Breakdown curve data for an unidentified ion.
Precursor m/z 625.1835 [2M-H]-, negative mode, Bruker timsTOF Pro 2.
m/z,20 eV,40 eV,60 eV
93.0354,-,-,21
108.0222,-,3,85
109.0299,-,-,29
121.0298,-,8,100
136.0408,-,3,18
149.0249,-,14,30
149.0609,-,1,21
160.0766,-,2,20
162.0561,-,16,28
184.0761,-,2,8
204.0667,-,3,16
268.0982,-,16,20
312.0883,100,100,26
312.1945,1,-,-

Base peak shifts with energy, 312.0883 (C17H14NO5-) first, then 121.0298 (C7H5O2-) at the top of the ramp.
Question: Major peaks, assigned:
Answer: 312.0883 C17H14NO5-, 268.0982 C16H14NO3-, 204.0667 C11H10NO3-, 162.0561 C9H8NO2-, 160.0766 C10H10NO-, 149.0609 C9H9O2-, 149.0249 C8H5O3-, 136.0408 C7H6NO2-
Question: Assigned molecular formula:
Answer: C17H15NO5
Question: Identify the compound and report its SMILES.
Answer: CC1Oc2ccccc2OC1C(=O)Nc1cccc(C(=O)O)c1
